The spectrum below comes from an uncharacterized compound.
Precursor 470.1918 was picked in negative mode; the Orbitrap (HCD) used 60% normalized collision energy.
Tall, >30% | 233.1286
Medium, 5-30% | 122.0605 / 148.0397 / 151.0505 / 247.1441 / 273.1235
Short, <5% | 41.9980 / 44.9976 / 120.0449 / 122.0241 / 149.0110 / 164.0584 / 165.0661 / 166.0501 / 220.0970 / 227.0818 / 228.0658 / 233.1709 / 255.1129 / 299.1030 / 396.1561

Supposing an [M+HCOO]- ion, M works out to 470.1918 - 44.9982 = 425.1936 Da.
Elemental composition C23H27N3O5 (-3.5 ppm, RDBE 12), picked from 61 formulas within 5 ppm.
Fragment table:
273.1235 C15H17N2O3-, loss of C9H11NO4
247.1441 C14H19N2O2-, loss of C10H9NO5
233.1286 C13H17N2O2-, loss of C11H11NO5
166.0501 C8H8NO3-, loss of C16H20N2O4
151.0505 C7H7N2O2-, loss of C17H21NO5
148.0397 C8H6NO2-, loss of C16H22N2O5
122.0605 C7H8NO-, loss of C17H20N2O6
Here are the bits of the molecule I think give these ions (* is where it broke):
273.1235 *C(=O)Cn1c2c(c(=O)n(C3CCCCC3)c1=O)CCC2
247.1441 *Cn1c2c(c(=O)n(C3CCCCC3)c1=O)CCC2
233.1286 *n1c2c(c(=O)n(C3CCCCC3)c1=O)CCC2
151.0505 *n1c2c(c(=O)n(*)c1=O)CCC2
Final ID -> C1CCc2c1c(=O)n(C1CCCCC1)c(=O)n2CC(=O)Nc1ccc2c(c1)OCCO2 | C23H27N3O5
